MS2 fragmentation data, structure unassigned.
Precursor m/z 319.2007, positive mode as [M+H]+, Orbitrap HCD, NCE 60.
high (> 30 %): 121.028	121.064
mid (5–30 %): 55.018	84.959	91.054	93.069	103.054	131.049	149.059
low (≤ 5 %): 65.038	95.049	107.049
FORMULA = C18H26N2O3
SMILES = CCOc1ccccc1C(=O)N1CCN(CC(O)C2CC2)CC1
